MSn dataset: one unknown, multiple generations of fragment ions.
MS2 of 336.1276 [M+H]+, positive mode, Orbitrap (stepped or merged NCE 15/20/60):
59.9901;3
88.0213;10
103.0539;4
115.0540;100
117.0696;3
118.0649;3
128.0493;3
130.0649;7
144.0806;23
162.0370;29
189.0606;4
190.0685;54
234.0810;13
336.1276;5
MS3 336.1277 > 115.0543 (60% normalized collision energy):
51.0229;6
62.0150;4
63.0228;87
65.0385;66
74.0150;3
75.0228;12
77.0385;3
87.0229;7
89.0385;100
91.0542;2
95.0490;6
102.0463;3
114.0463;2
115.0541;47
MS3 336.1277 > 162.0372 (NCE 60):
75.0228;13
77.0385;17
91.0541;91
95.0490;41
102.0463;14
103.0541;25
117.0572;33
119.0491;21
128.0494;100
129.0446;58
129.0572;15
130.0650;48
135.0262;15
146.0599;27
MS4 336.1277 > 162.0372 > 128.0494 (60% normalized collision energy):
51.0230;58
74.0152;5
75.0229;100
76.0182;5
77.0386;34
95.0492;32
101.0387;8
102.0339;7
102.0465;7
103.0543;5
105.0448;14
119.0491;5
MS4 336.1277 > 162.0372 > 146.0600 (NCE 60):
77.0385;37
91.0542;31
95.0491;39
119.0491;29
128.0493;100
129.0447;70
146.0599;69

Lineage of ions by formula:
C18H18N5S+ -(C9H11N5S)-> C9H7+
1. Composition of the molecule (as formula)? C18H17N5S
2. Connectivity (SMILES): C(#Cc1ccccc1)CNCCSc1nnnn1-c1ccccc1
